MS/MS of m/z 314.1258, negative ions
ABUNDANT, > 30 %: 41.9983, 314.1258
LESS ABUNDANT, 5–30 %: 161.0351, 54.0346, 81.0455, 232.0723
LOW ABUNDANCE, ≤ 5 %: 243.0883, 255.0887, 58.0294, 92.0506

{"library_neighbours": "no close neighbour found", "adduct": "[M-H]-", "formula": "C15H17N5O3", "fragments": "232.0723 C11H10N3O3-, 161.0351 C8H5N2O2-, 81.0455 C4H5N2-, 54.0346 C3H4N-, 41.9983 CNO-", "diagnostic_ions": "41.9983 = cyanate", "smiles": "N(CCC(N)=O)C(=O)c1ccc(NC(=O)c2ccnn2C)cc1", "instrument": "Orbitrap ID-X, MSn scans merged into one pseudo-MS2", "collision_energy": "NCE 20/40/45/60 merged"}
